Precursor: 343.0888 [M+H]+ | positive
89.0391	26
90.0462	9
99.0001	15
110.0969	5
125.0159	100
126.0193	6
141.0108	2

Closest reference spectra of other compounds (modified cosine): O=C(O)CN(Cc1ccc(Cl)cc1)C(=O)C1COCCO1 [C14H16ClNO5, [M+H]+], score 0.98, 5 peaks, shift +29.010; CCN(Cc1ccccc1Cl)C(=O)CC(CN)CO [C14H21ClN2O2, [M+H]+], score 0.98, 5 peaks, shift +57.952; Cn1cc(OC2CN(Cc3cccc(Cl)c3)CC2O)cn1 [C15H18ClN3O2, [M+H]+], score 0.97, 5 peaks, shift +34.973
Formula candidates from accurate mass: C15H16ClF5O (+1.6 ppm), C15H19ClN2O3S (+3.0 ppm), C8H18F3N2O7P (+3.4 ppm); 102 CHNOPSFCl formulas within 10 ppm
Suggest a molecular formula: C15H19ClN2O3S
Exercise: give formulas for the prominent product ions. 125.0159 C7H6Cl+; 110.0969 C7H12N+; 89.0391 C7H5+
Neutral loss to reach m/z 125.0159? C8H14N2O3S
Molecular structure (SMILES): O=S(=O)(c1c(C)cccc1Cl)N1CC2CCCC2C1C(N)=O
Proper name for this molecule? 2-(2-chloro-6-methylbenzenesulfonyl)-octahydrocyclopenta[c]pyrrole-1-carboxamide
MS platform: Bruker timsTOF Pro 2
CE: 60 eV
CCS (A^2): 168.1
